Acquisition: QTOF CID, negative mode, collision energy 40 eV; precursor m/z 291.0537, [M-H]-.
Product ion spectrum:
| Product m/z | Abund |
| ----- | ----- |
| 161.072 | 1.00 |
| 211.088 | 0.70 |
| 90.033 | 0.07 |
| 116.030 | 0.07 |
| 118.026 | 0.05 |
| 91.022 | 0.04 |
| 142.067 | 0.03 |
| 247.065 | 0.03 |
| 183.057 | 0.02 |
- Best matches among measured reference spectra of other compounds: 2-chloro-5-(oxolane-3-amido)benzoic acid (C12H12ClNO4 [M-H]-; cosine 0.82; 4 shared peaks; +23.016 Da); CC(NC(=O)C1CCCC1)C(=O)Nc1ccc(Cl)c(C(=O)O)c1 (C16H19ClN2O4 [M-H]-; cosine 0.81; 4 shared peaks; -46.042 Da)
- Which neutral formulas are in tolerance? C12H15ClF2N2S (-0.9 ppm), C10H11F3N4OS (+1.4 ppm), C14H13ClN2O3 (-1.7 ppm), C15H8N4O3 (+4.6 ppm), C9H16ClF3N2OS (-4.9 ppm); 57 CHNOPSFCl formulas within 10 ppm
- Molecular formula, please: C14H13ClN2O3
- Assign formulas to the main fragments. 211.088 C13H11N2O-; 90.033 C6H4N-
- Resolved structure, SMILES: Cc1ccc(C(=O)Nc2ccc(Cl)c(C(=O)O)c2)n1C
